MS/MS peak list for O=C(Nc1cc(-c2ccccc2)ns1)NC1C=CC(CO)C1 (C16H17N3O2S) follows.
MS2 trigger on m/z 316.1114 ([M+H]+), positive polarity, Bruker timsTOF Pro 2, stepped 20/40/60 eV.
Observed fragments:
{"mz_array": [74.0059, 77.0386, 79.0542, 106.0656, 114.0918, 123.0267, 150.0376, 160.0220, 177.0486, 179.0450, 203.0278, 205.0252, 220.0539, 316.1119],
 "intensity_array": [101, 79, 134, 51, 199, 44, 75, 50, 788, 47, 999, 60, 108, 102]}
CCS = 176.6
